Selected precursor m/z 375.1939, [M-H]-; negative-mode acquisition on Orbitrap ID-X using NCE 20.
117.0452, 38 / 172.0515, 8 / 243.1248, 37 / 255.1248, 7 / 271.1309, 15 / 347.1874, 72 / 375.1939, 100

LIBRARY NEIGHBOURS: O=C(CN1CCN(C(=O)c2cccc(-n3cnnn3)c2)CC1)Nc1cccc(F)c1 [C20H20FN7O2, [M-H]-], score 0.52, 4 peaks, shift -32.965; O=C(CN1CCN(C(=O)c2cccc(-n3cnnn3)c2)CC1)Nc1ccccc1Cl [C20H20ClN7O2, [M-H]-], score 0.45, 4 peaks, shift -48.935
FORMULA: C21H24N6O
FRAGMENTS: 271.1309 C13H15N6O-, 243.1248 C13H15N4O-
SMILES: N(CC1CCN(CCc2ccccc2)C1)C(=O)c1ccc(-n2cnnn2)cc1
